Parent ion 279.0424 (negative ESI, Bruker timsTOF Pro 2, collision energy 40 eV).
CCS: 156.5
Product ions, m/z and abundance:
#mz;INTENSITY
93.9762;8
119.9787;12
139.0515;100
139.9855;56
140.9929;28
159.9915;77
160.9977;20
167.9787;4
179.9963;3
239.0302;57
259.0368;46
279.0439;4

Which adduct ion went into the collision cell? [M-H]-. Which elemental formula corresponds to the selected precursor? C10H10F3N2O2S-. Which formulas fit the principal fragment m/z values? 259.0368 C10H9F2N2O2S-, 239.0302 C10H8FN2O2S-, 159.9915 C5H2F2N2S-, 140.9929 C5H2FN2S-, 139.9855 C5HFN2S-. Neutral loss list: FH (hydrogen fluoride) to 259.0368. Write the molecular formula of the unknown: C10H11F3N2O2S. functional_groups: amide; thiazole; trifluoromethyl. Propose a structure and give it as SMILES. C1CCOC1C(=O)Nc1nc(C)c(C(F)(F)F)s1.
